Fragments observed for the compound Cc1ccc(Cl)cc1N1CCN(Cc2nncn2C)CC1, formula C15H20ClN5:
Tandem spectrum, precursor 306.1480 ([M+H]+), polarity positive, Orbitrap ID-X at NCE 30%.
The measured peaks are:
**high [over 30%]** 223.0995
**mid [5 to 30%]** 180.0572,70.0648
**low [up to 5%]** 208.0762
